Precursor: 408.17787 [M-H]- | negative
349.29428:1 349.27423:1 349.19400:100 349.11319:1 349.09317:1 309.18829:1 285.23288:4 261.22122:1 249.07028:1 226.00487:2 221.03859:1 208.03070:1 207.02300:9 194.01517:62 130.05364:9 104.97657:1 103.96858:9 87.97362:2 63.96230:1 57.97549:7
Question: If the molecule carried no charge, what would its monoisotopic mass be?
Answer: 409.1858
Question: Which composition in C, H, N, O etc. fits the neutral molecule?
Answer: C20H31N3O2S2
Question: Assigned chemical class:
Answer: Benzene and substituted derivatives / Benzenesulfonamides
Question: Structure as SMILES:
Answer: CCCCCCCCCCCCc1ccc(S(=O)(=O)Nc2nncs2)cc1
Question: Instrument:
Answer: Orbitrap ID-X
Question: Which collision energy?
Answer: NCE 60%
